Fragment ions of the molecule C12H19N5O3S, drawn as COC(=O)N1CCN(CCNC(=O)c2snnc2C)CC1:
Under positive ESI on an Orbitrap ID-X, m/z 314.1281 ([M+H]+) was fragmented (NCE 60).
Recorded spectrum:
142.032 | 1.00 / 98.990 | 0.74 / 114.037 | 0.49 / 98.060 | 0.42 "C5H8NO+" / 70.995 | 0.41 / 128.070 | 0.29 "C6H10NO2+" / 54.034 | 0.17 "C3H4N+" / 111.091 | 0.17 "C6H11N2+" / 61.010 | 0.11 / 70.065 | 0.11 "C4H8N+" / 97.076 | 0.10 "C5H9N2+" / 87.026 | 0.10 / 171.113 | 0.10 "C8H15N2O2+" / 58.995 | 0.09 / 157.097 | 0.08 "C7H13N2O2+" / 42.034 | 0.06 "C2H4N+"
